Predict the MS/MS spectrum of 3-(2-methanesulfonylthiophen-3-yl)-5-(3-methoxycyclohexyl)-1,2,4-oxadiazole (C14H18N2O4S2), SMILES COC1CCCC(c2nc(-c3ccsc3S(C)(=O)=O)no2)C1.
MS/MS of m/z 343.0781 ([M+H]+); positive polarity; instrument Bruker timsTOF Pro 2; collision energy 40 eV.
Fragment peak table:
    81.071;100 (C6H9+)
    140.004;34
    79.055;24 (C6H7+)
    77.040;4 (C6H5+)
